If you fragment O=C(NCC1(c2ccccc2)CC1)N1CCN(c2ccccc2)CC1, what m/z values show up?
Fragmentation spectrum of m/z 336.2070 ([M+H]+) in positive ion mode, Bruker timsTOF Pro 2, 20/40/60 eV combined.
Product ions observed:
big peaks (> 30 %): 163.124 [C10H15N2+] 120.081 [C8H10N+]
mid-size peaks (5–30 %): 189.103 [C11H13N2O+] 118.065 [C8H8N+] 91.055 [C7H7+] 103.054 [C8H7+]
small peaks (≤ 5 %): 104.052 [C7H6N+] 119.074 [C8H9N+] 336.210 [C21H26N3O+] 145.076 [C9H9N2+] 77.040 [C6H5+] 160.100 [C10H12N2+] 161.107 [C10H13N2+] 107.071 [C7H9N+] 116.063 [C9H8+]
CCS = 188.1
